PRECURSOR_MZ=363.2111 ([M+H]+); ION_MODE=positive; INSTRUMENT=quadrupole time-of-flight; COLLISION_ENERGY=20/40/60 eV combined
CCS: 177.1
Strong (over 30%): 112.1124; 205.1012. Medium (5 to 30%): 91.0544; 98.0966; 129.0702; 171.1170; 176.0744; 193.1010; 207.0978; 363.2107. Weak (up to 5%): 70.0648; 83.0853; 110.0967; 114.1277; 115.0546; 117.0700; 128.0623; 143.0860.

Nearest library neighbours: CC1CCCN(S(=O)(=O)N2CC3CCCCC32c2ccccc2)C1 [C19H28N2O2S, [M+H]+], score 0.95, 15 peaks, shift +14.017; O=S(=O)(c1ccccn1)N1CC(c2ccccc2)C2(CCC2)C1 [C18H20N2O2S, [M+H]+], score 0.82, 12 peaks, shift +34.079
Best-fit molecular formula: C20H30N2O2S
Resolved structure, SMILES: CC1CC(C)CN(S(=O)(=O)N2CC3CCCCC32c2ccccc2)C1
